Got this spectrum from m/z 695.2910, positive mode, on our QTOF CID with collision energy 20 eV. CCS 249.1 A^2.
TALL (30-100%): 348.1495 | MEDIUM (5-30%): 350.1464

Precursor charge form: [2M+H]+
Formula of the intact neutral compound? C16H21N5O2S
